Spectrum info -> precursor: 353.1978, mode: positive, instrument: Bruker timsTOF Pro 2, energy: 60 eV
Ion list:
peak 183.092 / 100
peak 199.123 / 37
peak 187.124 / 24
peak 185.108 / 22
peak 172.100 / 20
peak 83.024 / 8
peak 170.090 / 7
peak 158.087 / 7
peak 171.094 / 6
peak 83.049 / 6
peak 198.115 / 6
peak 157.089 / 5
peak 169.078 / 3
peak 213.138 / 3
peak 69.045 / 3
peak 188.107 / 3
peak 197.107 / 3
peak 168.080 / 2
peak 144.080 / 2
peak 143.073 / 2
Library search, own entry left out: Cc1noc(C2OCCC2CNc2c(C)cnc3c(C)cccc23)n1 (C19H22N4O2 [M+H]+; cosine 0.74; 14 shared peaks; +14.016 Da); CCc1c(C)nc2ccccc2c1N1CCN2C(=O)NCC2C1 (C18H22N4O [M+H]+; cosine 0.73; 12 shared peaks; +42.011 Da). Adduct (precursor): [M+H]+. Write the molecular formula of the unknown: C20H24N4O2. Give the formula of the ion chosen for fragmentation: C20H25N4O2+. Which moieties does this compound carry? benzene ring, pyridine. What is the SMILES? CCc1c(C)nc2ccccc2c1NCC1CCOC1c1nc(C)no1. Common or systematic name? 3-ethyl-2-methyl-N-{[(2S,3S)-2-(3-methyl-1,2,4-oxadiazol-5-yl)oxolan-3-yl]methyl}quinolin-4-amine.
